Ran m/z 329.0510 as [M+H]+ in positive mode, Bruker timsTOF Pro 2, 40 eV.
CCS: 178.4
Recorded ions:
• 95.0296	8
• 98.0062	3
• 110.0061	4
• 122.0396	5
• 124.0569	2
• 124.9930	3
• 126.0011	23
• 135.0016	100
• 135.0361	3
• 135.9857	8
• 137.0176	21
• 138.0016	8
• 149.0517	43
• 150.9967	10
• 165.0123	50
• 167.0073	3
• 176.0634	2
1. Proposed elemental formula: C15H9FN4O2S
2. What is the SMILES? O=c1c2ccsc2ncn1Cc1nc(-c2ccc(F)cc2)no1
3. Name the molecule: 3-{[3-(4-fluorophenyl)-1,2,4-oxadiazol-5-yl]methyl}-3H,4H-thieno[2,3-d]pyrimidin-4-one
